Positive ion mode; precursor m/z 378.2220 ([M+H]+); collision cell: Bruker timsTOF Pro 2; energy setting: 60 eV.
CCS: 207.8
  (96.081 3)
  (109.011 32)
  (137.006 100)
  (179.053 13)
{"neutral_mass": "377.2137", "formula": "C20H31N3O2S", "fragments": "179.053 C10H11OS+; 137.006 C7H5OS+; 109.011 C6H5S+", "smiles": "CCCNC(=O)CN1CCC(NC(=O)c2ccc(SC(C)C)cc2)CC1", "name": "4-(propan-2-ylsulfanyl)-N-{1-[(propylcarbamoyl)methyl]piperidin-4-yl}benzamide"}
